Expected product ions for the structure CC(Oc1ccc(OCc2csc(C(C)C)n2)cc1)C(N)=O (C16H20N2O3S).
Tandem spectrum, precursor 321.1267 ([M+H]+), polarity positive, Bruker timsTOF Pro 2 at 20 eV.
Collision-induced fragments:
(140.0533 100) C7H10NS+;(142.0492 5);(249.0819 10) C13H15NO2S+;(276.1053 7) C15H18NO2S+
(321.1273 20) C16H21N2O3S+
CCS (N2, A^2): 170.4
